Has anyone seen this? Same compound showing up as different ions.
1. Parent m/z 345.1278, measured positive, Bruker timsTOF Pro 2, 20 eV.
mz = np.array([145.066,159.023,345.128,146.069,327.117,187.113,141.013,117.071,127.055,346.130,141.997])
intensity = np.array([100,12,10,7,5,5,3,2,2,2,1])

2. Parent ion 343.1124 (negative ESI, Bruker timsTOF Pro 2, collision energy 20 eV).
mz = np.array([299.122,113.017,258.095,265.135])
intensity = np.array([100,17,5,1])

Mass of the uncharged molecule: 344.1205 from 345.1278 as [M+H]+; 344.1197 from 343.1124 as [M-H]-.
formula: C18H20N2O3S
fragments: from the [M+H]+ precursor, 327.117 C18H19N2O2S+; 187.113 C13H15O+; 145.066 C10H9O+
smiles: CC(C)c1ccc(C2CC2C(=O)NCc2nc(C(=O)O)cs2)cc1
name: 2-[({2-[4-(propan-2-yl)phenyl]cyclopropyl}formamido)methyl]-1,3-thiazole-4-carboxylic acid
